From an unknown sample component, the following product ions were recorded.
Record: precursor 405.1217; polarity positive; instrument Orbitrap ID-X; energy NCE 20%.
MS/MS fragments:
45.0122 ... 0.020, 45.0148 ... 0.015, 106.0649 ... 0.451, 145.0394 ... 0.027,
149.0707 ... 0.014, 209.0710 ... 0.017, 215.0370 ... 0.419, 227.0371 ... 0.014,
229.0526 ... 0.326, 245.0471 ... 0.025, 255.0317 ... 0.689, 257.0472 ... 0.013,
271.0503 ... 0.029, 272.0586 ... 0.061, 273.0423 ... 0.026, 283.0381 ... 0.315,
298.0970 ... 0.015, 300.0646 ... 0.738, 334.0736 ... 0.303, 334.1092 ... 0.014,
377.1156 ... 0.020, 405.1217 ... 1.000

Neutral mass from [M+H]+: 405.1217 - 1.0073 = 404.1144 Da.
Accurate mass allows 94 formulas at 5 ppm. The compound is C21H17ClN6O (-2.0 ppm, 16 rings plus double bonds).
Taking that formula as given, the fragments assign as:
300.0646 C14H11ClN5O+, loss of C7H7N
283.0381 C14H8ClN4O+, loss of C7H10N2
106.0649 C7H8N+, loss of C14H10ClN5O
Structural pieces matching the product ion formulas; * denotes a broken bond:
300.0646 *NC(=O)c1nnn(-c2ccccc2Cl)c1-c1ccccn1
283.0381 *C(=O)c1nnn(-c2ccccc2Cl)c1-c1ccccn1
106.0649 *C(C)c1cccnc1
Confirmed: CC(NC(=O)c1nnn(-c2ccccc2Cl)c1-c1ccccn1)c1cccnc1 (C21H17ClN6O).
